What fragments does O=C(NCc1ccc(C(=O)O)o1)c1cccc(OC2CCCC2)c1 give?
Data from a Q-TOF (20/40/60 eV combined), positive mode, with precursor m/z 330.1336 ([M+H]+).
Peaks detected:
79.018 ... 58 = C5H3O+
121.029 ... 100 = C7H5O2+
162.091 ... 7 = C10H12NO+
189.092 ... 5 = C12H13O2+
244.059 ... 58
262.070 ... 11 = C13H12NO5+
